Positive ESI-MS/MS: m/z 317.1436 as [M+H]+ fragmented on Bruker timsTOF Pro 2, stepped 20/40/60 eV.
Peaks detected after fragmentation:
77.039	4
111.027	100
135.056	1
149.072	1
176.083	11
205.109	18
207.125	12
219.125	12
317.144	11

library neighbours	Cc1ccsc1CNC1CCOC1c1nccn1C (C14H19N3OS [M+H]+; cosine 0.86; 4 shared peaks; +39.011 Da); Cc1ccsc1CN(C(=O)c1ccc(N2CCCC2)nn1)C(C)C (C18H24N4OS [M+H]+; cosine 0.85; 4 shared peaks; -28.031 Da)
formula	C16H20N4OS
smiles	c1cc(C)c(CN(C)Cc2nc(N)c3c(C)c(C)oc3n2)s1
